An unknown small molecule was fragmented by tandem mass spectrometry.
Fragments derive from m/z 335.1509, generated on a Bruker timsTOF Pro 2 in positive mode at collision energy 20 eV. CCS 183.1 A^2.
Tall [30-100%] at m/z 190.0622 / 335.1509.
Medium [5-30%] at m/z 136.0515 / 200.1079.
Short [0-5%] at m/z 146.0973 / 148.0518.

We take [M+H]+, so the intact neutral weighs 335.1509 - 1.0073 = 334.1436 Da.
Taking C19H18N4O2 from the 57 candidates at 10 ppm (+1.9 ppm error, RDBE 13).
Breaking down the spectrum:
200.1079 C13H14NO+, loss of C6H5N3O
190.0622 C9H8N3O2+, loss of C10H11N
146.0973 C10H12N+, loss of C9H7N3O2
136.0515 C6H6N3O+, loss of C13H13NO
Assign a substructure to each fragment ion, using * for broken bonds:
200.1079 *CCC(=O)N1CC=C(c2ccccc2)C1
190.0622 *C(=O)CCn1nc2ccccn2c1=O
146.0973 *N1CC=C(c2ccccc2)C1
136.0515 *n1nc2ccccn2c1=O
We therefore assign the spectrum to O=C(CCn1nc2ccccn2c1=O)N1CC=C(c2ccccc2)C1, a compound of formula C19H18N4O2.
